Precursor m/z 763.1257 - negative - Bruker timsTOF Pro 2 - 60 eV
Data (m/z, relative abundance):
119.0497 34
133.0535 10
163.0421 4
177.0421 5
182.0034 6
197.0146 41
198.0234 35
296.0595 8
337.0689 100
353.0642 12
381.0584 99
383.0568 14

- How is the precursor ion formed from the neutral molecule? [2M-H]-
- From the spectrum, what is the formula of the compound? C16H18N2O5S2
- Report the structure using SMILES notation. CCC(C)(NS(=O)(=O)c1ccc2c(c1)CC(C(=O)O)O2)c1nccs1
- Compound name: 5-{[2-(1,3-thiazol-2-yl)butan-2-yl]sulfamoyl}-2,3-dihydro-1-benzofuran-2-carboxylic acid
